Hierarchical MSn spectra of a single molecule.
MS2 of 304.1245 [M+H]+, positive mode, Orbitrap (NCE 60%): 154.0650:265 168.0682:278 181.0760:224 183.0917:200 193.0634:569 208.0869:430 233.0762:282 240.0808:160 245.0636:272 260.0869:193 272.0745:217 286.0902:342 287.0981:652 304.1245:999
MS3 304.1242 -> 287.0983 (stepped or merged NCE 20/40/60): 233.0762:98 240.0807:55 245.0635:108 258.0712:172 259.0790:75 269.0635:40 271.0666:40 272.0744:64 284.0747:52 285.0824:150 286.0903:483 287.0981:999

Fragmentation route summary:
C19H15FN3+ -(H3N)-> C19H12FN2+
1. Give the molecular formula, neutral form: C19H14FN3
2. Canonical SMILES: Cc1ccc(-c2cc(-c3ccc(F)cc3)nc(N)c2C#N)cc1
